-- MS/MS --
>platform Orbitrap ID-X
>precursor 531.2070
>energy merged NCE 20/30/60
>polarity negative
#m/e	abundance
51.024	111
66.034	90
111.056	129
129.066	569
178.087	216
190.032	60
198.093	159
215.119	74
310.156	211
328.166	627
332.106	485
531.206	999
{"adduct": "[M-H]-", "neutral_mass": "532.2156", "formula": "C26H33FN4O5S", "smiles": "Cc1ncsc1-c1ccc(CNC(=O)C2CC(O)CN2C(=O)C(NC(=O)C2(F)CC2)C(C)(C)C)c(O)c1"}
